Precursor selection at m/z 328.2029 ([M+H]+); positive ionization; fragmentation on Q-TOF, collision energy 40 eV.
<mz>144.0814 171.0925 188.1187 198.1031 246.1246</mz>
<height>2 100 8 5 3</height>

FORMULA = C19H25N3O2
FRAGMENTS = 198.1031 C12H12N3+, 188.1187 C11H14N3+, 171.0925 C11H11N2+
GROUPS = amide; benzene ring; pyrazole
SMILES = c1(-n2ccc(CCNC(=O)COC3CCCCC3)n2)ccccc1
